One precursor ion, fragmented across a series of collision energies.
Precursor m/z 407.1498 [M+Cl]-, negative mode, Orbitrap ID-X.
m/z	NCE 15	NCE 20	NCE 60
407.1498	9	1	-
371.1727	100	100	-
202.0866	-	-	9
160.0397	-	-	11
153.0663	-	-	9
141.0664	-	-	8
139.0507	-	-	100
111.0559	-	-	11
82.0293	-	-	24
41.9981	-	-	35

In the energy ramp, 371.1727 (C19H23N4O4-) starts as the base peak and 139.0507 (C6H7N2O2-) ends as it.
formula: C19H24N4O4
smiles: CC(C)C(NC(=O)c1ccccc1)C(=O)NCc1cc(=O)n(C)c(=O)n1C
